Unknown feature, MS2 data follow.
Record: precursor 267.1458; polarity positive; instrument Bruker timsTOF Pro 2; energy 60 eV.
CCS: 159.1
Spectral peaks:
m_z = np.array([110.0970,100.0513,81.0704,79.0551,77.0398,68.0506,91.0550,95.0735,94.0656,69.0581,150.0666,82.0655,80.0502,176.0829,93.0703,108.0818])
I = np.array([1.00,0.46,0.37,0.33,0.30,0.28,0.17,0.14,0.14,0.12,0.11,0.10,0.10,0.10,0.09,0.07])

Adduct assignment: [M+H]+. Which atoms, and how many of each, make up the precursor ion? C12H19N4O3+. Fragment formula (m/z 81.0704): C6H9+. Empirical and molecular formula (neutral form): C12H18N4O3. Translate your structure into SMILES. Cn1c(C2C(C3CC3)CCN2C(=O)CO)n[nH]c1=O.
